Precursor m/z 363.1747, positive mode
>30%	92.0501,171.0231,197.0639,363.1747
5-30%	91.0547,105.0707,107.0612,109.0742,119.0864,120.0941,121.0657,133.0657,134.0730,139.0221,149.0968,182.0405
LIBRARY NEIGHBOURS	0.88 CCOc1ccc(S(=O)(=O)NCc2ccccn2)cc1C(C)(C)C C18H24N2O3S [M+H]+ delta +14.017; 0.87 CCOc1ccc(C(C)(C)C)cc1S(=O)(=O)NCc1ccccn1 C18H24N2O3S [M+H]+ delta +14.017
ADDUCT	[M+H]+
FORMULA	C19H26N2O3S
DIAGNOSTIC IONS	91.0547 = benzyl/tropylium
GROUPS	sulfonamide; benzene ring; pyridine
SMILES	CCCOc1cc(C)c(C(C)C)cc1S(=O)(=O)NCc1ccccn1
INSTRUMENT	Bruker timsTOF Pro 2
COLLISION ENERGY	20/40/60 eV combined
CCS	193.5
